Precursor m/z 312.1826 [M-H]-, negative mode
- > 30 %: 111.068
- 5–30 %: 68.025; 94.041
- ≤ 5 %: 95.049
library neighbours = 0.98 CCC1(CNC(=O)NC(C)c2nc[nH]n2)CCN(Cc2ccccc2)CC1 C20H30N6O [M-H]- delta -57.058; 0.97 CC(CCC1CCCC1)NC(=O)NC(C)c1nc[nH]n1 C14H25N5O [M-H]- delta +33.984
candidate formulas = C17H31NS2 (+0.3 ppm), C13H28FNO6 (-0.6 ppm), C17H23N5O (-1.2 ppm), C10H28N5O4P (+6.3 ppm), C17H28FNOS (+7.4 ppm); 16 CHNOPSFCl formulas within 10 ppm
formula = C17H23N5O
precursor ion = C17H22N5O-
smiles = c1ccccc1C(NC(=O)NC(C)c1nc[nH]n1)C1CCCC1
instrument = Bruker timsTOF Pro 2
collision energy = 40 eV
ccs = 177.7
